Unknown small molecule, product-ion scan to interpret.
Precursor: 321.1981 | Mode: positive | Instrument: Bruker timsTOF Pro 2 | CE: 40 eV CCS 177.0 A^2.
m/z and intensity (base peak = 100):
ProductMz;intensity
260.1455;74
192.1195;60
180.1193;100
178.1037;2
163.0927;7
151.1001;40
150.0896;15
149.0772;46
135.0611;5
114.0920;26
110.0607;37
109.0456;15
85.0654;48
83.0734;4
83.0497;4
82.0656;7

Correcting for [M+H]+, the parent compound comes out at 321.1981 - 1.0073 = 320.1908 Da.
Considering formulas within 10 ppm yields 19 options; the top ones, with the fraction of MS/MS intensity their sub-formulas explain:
C18H25FN2O2 +2.6 ppm, 97%
C8H23F3N8O2 +3.8 ppm, 44%
C21H24N2O +6.1 ppm, 49%
C11H22F2N8O +7.4 ppm, 85%
C13H28N4O3S +8.2 ppm, 82%
C18H25FN2O2 (+2.6 ppm, RDBE 7) gives the best fit to the product ions.
Formulas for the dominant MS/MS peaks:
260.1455 C16H19FNO+, loss of C2H7NO
192.1195 C12H15FN+, loss of C6H11NO2
180.1193 C11H15FN+, loss of C7H11NO2
149.0772 C10H10F+, loss of C8H16N2O2
85.0654 C5H9O+, loss of C13H17FN2O
Candidate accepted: COC1(C(=O)N2CCC(Cc3ccc(F)cc3)C2)CCNCC1, C18H25FN2O2.
